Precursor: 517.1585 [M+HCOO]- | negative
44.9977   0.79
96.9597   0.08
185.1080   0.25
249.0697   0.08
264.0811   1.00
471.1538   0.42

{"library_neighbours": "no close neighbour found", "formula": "C23H28N4O3S2", "smiles": "Cc1ccc(-n2nc(C)c(S(=O)(=O)N3CCC(C(=O)NCc4cccs4)CC3)c2C)cc1", "instrument": "Orbitrap ID-X", "collision_energy": "stepped or merged NCE 15/20/60"}
